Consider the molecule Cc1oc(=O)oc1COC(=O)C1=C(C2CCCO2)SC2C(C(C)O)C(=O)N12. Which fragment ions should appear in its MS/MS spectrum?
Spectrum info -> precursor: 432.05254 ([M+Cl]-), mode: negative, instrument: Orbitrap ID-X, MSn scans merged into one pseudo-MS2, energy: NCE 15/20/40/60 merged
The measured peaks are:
strong (>30%): 44.99761 [CHO2-] 84.97506 [C3HOS-] 196.04227
medium (5-30%): 56.98016 92.05026 102.98570 110.06076
